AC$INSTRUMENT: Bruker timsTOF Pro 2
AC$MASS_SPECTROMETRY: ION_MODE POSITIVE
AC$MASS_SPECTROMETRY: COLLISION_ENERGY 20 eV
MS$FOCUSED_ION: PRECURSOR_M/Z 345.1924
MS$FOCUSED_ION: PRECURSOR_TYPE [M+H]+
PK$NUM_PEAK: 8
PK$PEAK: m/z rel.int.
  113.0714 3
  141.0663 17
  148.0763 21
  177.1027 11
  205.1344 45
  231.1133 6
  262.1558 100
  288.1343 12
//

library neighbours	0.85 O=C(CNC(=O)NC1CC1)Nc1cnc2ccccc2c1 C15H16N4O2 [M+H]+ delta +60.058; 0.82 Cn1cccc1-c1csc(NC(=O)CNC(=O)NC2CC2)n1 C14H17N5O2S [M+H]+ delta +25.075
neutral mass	344.1848
candidate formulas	C10H26ClFN8O2 (0.0 ppm), C18H24N4O3 (+0.8 ppm), C14H20N10O (+8.6 ppm), C14H28N6S2 (+10.0 ppm); 44 CHNOPSFCl formulas within 10 ppm
formula	C18H24N4O3
name	4-({N-cyclopropyl-2-[(cyclopropylcarbamoyl)amino]acetamido}methyl)-N-methylbenzamide
smiles	CNC(=O)c1ccc(CN(C(=O)CNC(=O)NC2CC2)C2CC2)cc1
